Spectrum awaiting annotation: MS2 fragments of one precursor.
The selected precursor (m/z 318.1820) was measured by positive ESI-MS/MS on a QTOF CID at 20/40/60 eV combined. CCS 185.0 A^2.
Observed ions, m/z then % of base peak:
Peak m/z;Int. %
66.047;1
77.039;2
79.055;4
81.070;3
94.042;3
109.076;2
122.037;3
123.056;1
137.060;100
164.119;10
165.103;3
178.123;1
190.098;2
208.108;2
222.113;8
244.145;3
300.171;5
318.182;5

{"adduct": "[M+H]+", "neutral_mass": "317.1739", "fragments": "300.171 C17H22N3O2+, 222.113 C12H16NO3+, 164.119 C9H14N3+, 137.060 C8H9O2+, 79.055 C6H7+", "formula": "C17H23N3O3", "groups": "amide; furan; pyrazole", "smiles": "O=C(NC1CCOC1c1cnn(CC)c1)c1oc(CC)cc1C"}
